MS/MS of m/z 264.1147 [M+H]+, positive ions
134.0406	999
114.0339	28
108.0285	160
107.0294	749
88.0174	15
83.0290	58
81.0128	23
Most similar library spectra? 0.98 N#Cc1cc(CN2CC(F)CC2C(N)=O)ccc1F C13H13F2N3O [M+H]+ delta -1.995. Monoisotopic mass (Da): 263.1070. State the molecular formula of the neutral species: C13H14FN3O2. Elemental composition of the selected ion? C13H15FN3O2+. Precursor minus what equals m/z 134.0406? C5H10N2O2. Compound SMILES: C(N)(=O)C1COCCN1Cc1ccc(F)cc1C#N. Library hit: 4-[(2-cyano-4-fluorophenyl)methyl]morpholine-3-carboxamide. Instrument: Bruker timsTOF Pro 2. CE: 60 eV. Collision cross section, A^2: 155.5.
